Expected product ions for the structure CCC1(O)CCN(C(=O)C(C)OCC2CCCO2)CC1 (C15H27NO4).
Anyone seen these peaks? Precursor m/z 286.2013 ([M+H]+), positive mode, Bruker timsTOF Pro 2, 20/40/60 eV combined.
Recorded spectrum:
strong (>30%): 268.191 286.202 85.065 129.092
medium (5-30%): 184.134 112.112 174.113 186.113 110.097 67.055 128.107 95.086 156.139 138.128
weak (<5%): 157.087 130.123 70.065 202.144 166.123
CCS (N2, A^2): 167.3
